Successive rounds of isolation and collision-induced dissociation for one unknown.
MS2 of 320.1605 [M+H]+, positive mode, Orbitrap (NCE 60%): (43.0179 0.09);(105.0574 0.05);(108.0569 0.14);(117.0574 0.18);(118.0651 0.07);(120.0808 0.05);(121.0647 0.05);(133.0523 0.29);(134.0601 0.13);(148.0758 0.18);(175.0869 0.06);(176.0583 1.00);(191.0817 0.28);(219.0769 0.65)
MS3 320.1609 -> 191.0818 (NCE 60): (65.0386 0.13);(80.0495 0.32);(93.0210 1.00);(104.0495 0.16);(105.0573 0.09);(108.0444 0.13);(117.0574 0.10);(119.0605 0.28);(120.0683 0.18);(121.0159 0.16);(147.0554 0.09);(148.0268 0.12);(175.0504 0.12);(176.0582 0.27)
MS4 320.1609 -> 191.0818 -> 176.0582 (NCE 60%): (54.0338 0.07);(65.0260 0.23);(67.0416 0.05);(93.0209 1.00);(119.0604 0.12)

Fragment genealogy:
C16H22N3O4+ -(C6H11NO2)-> C10H11N2O2+ -(CH3)-> C9H8N2O2+
- Deduce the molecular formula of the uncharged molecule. C16H21N3O4
- Elucidated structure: COc1ccc(C(=O)NC2(C)CCOC2)cc1N1CCNC1=O
